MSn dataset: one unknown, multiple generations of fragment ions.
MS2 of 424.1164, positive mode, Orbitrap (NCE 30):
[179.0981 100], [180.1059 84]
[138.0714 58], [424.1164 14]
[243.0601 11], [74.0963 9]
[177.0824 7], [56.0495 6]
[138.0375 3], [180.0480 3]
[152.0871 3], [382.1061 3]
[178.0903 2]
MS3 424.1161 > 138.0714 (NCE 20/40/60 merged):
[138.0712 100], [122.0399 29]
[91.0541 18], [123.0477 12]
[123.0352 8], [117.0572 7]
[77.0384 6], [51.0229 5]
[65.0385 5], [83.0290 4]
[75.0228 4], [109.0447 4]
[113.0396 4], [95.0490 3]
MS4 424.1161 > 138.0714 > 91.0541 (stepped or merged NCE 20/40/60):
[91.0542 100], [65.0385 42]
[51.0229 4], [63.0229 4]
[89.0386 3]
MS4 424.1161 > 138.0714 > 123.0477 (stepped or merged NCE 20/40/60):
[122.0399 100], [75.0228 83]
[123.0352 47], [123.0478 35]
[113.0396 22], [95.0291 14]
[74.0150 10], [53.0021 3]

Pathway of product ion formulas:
C19H23FN3O3S2+ -(C11H14N2O3S2)-> C8H9FN+ -(CH2FN)-> C7H7+
C19H23FN3O3S2+ -(C11H14N2O3S2)-> C8H9FN+ -(CH3)-> C7H6FN+
Anyone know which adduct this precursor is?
[M+H]+
Anyone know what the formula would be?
C19H22FN3O3S2
SMILES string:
CC(=O)N1CCc2sc(S(=O)(=O)N3CCN(c4ccccc4F)CC3)cc2C1
Best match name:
1-(2-{[4-(2-FLUOROPHENYL)PIPERAZIN-1-YL]SULFONYL}-4H,5H,6H,7H-THIENO[3,2-C]PYRIDIN-5-YL)ETHAN-1-ONE
